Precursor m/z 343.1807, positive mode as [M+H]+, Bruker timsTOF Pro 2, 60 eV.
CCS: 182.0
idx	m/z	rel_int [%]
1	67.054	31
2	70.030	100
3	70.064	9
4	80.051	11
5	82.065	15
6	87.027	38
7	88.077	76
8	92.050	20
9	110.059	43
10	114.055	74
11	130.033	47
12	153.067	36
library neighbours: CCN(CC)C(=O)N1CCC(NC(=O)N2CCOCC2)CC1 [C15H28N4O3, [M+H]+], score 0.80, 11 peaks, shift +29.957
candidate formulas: C15H32ClO4P (+2.2 ppm), C15H26N4O3S (+2.5 ppm), C18H22F4N2 (+4.4 ppm), C19H28ClFO2 (-8.1 ppm), C12H22N8O4 (-8.7 ppm); 44 CHNOPSFCl formulas within 10 ppm
formula: C15H26N4O3S
fragments: 153.067 C7H9N2O2+, 130.033 C5H8NOS+, 114.055 C5H8NO2+, 110.059 C6H8NO+, 88.077 C4H10NO+, 87.027 C4H7S+, 70.030 C3H4NO+, 67.054 C5H7+
smiles: O=C(NC1CCN(C(=O)N2CCSCC2)CC1)N1CCOCC1
name: N-[1-(thiomorpholine-4-carbonyl)piperidin-4-yl]morpholine-4-carboxamide
